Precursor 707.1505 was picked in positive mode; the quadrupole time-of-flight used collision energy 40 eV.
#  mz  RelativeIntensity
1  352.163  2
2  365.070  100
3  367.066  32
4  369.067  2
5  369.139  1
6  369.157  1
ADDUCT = [2M+Na]+
FORMULA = C15H19ClN2O3S
PRECURSOR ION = C30H38Cl2N4NaO6S2+
FRAGMENTS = 365.070 C15H19ClN2NaO3S+
